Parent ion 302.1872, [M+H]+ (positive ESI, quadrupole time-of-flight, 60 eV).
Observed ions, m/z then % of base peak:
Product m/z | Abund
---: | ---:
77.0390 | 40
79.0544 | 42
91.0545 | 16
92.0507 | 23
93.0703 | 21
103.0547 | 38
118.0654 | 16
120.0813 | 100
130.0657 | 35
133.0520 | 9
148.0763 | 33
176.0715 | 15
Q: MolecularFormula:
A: C17H23N3O2
Q: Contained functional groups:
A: amide; primary amine; pyridine; pyrrolidine
Q: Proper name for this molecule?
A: 4-{3a-amino-octahydrocyclopenta[c]pyrrole-2-carbonyl}-1,2,5,6,7,8-hexahydroquinolin-2-one
Q: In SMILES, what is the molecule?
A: NC12CCCC1CN(C(=O)c1cc(=O)[nH]c3c1CCCC3)C2
